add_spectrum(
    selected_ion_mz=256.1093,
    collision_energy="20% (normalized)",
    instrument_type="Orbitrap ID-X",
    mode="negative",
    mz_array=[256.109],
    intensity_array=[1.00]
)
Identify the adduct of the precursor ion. [M-H]-
Neutral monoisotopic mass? 257.1164
Formula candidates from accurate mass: C6H17ClFN7O (-0.5 ppm), C14H15N3O2 (+0.6 ppm), C11H16FN3O3 (-3.9 ppm), C9H16ClN7 (+3.9 ppm); 8 CHNOPSFCl formulas within 5 ppm
Which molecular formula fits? C14H15N3O2
